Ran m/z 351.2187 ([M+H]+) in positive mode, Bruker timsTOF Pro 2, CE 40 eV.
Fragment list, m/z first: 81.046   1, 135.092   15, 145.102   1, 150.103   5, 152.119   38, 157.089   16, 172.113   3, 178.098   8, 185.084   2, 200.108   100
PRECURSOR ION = C21H27N4O+
FRAGMENTS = 200.108 C13H14NO+, 178.098 C9H12N3O+, 172.113 C12H14N+, 157.089 C11H11N+, 152.119 C8H14N3+, 150.103 C8H12N3+, 135.092 C8H11N2+
FORMULA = C21H26N4O
GROUPS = amide; benzene ring; indole; piperidine; pyrazole
SMILES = CC(C)(C)c1ccc2cc(C(=O)N3CCC(c4ccn[nH]4)CC3)[nH]c2c1
